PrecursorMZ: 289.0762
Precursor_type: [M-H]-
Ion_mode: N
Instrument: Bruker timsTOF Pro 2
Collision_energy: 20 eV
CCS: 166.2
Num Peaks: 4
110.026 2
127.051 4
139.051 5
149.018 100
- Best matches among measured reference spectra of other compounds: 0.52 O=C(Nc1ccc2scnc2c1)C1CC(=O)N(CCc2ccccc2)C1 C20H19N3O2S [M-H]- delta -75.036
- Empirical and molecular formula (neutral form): C13H14N4O2S
- Interpreted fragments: 149.018 C7H5N2S-; 139.051 C6H7N2O2-; 127.051 C5H7N2O2-
- Annotated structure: NC(=O)C1CN(c2nc3ccccc3s2)CC1C(N)=O
- Record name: 1-(1,3-benzothiazol-2-yl)pyrrolidine-3,4-dicarboxamide
